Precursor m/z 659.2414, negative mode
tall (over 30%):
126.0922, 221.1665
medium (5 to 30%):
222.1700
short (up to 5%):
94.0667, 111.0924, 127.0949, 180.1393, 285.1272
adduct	[2M-H]-
neutral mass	330.1249
formula	C14H22N2O5S
precursor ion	C28H43N4O10S2-
smiles	CCCC(C(=O)O)S(=O)(=O)Cc1noc(C2CCCCC2)n1
instrument	Bruker timsTOF Pro 2
collision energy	40 eV
ccs	243.5
